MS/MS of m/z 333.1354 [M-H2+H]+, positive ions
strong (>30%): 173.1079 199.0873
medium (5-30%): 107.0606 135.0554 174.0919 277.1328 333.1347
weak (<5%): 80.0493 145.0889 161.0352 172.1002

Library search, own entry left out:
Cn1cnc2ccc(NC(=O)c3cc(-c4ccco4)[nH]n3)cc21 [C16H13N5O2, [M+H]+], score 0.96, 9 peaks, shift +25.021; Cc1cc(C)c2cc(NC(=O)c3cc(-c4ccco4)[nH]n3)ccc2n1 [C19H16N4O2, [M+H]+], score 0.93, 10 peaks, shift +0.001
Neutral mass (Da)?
334.1430
Determine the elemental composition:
C19H18N4O2
Assigned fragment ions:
199.0873 C12H11N2O+; 173.1079 C11H13N2+; 172.1002 C11H12N2+; 135.0554 C7H7N2O+
Elucidated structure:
C(=O)(NCc1cccc(-c2cnn(C)c2)c1)c1ccc(C(N)=O)cc1
MS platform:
Bruker timsTOF Pro 2
Energy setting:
40 eV
CCS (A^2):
183.9
